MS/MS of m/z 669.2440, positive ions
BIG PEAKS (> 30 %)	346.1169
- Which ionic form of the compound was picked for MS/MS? [2M+Na]+
- From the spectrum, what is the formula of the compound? C18H17N3O3
- Which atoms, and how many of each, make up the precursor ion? C36H34N6NaO6+
- Instrument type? Bruker timsTOF Pro 2
- Which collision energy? 20 eV
- CCS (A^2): 245.2
